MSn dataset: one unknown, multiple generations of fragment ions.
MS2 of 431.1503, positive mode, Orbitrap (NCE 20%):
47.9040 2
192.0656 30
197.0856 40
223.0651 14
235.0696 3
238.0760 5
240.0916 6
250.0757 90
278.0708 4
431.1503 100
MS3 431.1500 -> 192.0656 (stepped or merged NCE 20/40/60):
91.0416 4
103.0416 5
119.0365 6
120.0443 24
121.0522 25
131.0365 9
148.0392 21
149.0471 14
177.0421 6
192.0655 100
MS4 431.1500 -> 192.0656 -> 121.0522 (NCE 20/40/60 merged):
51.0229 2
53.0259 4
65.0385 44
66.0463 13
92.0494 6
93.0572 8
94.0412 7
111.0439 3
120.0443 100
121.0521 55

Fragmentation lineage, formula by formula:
C19H23N6O4S+ -(C9H13N5OS)-> C10H10NO3+ -(C3H3O2)-> C7H7NO+
Fragmented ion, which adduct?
[M+H]+
Formula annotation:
C19H22N6O4S
Structure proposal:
COc1ccc(NC(=O)Cn2nc3nc(N4CCSCC4)ccn3c2=O)cc1OC
Compound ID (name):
N-(3,4-DIMETHOXYPHENYL)-2-[3-OXO-7-(THIOMORPHOLIN-4-YL)-2H,3H-[1,2,4]TRIAZOLO[4,3-A]PYRIMIDIN-2-YL]ACETAMIDE
